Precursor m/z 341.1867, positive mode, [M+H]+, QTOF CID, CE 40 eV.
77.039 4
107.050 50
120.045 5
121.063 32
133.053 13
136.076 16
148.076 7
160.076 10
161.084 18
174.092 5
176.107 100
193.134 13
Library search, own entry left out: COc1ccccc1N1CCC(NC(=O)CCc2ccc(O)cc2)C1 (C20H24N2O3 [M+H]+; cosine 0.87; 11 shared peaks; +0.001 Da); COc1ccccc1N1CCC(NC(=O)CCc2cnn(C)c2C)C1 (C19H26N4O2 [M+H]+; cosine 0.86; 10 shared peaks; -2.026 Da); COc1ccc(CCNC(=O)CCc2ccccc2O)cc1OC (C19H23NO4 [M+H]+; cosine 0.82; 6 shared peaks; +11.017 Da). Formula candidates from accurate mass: C17H25FN2O4 (-1.2 ppm), C20H24N2O3 (+2.1 ppm), C19H29ClO3 (-3.2 ppm), C18H21FN6 (-5.1 ppm), C17H25F5O (-9.2 ppm); 41 CHNOPSFCl formulas within 10 ppm. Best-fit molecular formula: C20H24N2O3. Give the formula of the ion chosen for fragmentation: C20H25N2O3+. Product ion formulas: 176.107 C11H14NO+; 161.084 C10H11NO+; 107.050 C7H7O+. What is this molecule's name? 3-(2-hydroxyphenyl)-N-[1-(2-methoxyphenyl)pyrrolidin-3-yl]propanamide. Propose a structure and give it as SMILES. c1(OC)ccccc1N1CCC(NC(=O)CCc2ccccc2O)C1.
